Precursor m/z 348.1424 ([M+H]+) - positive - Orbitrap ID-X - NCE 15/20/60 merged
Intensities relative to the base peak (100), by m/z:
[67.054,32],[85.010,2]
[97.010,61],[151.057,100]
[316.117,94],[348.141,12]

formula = C19H22FNO2S
smiles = COC(CNC(=O)C1(c2cccs2)CCCC1)c1cccc(F)c1
